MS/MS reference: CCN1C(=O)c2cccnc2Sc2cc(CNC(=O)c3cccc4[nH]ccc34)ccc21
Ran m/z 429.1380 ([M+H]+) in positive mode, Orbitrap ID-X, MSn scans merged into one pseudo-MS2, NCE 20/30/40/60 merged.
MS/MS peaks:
269.0745, 100 (C15H13N2OS+);
198.0372, 80 (C12H8NS+);
257.0744, 49 (C14H13N2OS+);
144.0443, 44 (C9H6NO+);
429.1377, 41 (C24H21N4O2S+);
241.0431, 20 (C13H9N2OS+);
89.0385, 15 (C7H5+);
196.0630, 14;
229.0431, 13 (C12H9N2OS+);
134.0599, 8 (C8H8NO+);
144.0554, 8;
226.0323, 7 (C13H8NOS+);
213.0482, 7 (C12H9N2S+);
171.0263, 5;
199.0212, 5;
116.0494, 5 (C8H6N+);
154.0650, 4;
197.0709, 4;
241.0791, 4 (C14H13N2S+);
138.0008, 3 (C6H4NOS+)
